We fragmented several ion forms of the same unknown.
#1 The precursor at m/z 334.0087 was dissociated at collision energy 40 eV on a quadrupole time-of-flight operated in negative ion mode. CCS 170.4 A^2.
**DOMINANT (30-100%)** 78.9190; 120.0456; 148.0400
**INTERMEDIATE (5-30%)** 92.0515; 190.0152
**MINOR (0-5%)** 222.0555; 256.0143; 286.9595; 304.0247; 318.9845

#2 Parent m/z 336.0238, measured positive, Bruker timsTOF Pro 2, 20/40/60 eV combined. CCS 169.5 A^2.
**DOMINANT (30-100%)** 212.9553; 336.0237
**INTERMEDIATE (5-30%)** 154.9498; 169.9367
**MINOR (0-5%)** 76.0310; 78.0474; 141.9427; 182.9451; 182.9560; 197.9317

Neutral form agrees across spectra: 335.0160 from 334.0087 as [M-H]-, 335.0165 from 336.0238 as [M+H]+.
Question: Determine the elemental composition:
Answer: C15H14BrNO3
Question: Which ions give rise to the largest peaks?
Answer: from the [M-H]- precursor, 318.9845 C14H10BrNO3-; 148.0400 C8H6NO2-; 120.0456 C7H6NO-; 92.0515 C6H6N-; 78.9190 Br-
Question: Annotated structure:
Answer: COc1cc(Br)ccc1C(=O)Nc1ccc(O)cc1C
